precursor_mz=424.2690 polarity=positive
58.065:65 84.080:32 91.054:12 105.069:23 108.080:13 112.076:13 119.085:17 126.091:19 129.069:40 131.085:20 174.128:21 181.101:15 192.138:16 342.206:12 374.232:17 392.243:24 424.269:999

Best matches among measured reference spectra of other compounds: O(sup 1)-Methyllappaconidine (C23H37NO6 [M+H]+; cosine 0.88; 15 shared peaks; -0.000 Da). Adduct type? [M+H]+. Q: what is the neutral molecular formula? C23H37NO6. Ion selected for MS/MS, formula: C23H38NO6+. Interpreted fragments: 129.069 C10H9+, 84.080 C5H10N+, 58.065 C3H8N+. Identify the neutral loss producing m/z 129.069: C13H29NO6. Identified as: Lappaconine. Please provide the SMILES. CCN1CC2(O)CCC(OC)C34C1C(CC23)C1(O)CC(OC)C2CC4C1(O)C2OC. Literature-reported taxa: Aconitum septentrionale, Aconitum lycoctonum and others. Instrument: Orbitrap ID-X. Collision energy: stepped or merged NCE 20/60.
